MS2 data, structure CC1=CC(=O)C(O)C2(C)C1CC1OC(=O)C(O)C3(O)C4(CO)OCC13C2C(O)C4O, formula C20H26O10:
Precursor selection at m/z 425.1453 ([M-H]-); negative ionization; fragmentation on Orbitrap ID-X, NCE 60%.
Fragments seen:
{"mz": 44.9976, "i": 16}
{"mz": 71.0132, "i": 33}
{"mz": 107.0496, "i": 25}
{"mz": 125.0599, "i": 23}
{"mz": 135.0443, "i": 22}
{"mz": 137.0599, "i": 100}
{"mz": 149.0601, "i": 24}
{"mz": 155.0854, "i": 15}
{"mz": 171.0804, "i": 23}
{"mz": 211.1117, "i": 22}
{"mz": 237.0907, "i": 15}
{"mz": 239.1065, "i": 27}
{"mz": 254.0945, "i": 15}
{"mz": 257.1182, "i": 19}
{"mz": 269.1173, "i": 20}
{"mz": 271.0970, "i": 16}
